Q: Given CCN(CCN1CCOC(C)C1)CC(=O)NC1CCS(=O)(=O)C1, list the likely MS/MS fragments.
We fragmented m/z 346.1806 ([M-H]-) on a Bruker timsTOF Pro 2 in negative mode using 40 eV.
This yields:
78.9862; 100 (CH3O2S-) / 63.9639; 29 (O2S-) / 74.9919; 24 (C2H3OS-) / 282.2166; 18 (C15H28N3O2-) / 252.0893; 14 / 98.0616; 12 (C5H8NO-) / 254.1849; 11 (C13H24N3O2-) / 228.1721; 11 (C11H22N3O2-) / 283.1856; 3
